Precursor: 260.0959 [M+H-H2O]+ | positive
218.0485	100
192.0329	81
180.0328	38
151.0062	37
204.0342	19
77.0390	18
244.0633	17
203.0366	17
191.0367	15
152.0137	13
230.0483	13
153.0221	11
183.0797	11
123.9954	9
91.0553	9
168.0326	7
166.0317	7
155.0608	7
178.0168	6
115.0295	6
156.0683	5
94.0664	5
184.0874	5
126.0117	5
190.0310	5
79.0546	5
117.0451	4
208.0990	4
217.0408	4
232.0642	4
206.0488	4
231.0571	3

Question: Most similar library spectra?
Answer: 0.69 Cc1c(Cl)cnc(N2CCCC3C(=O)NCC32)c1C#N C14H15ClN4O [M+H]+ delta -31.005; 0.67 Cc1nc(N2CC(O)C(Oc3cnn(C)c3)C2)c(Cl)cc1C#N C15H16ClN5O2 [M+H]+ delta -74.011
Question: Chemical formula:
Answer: C14H16ClN3O
Question: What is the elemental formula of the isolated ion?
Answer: C14H15ClN3+
Question: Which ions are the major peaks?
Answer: 218.0485 C11H9ClN3+, 192.0329 C9H7ClN3+, 180.0328 C8H7ClN3+
Question: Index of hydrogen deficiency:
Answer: 8
Question: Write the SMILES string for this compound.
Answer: Cc1c(Cl)cnc(N2CCC(O)(C3CC3)C2)c1C#N
Question: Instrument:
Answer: Bruker timsTOF Pro 2
Question: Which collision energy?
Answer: 40 eV
Question: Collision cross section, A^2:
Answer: 163.8
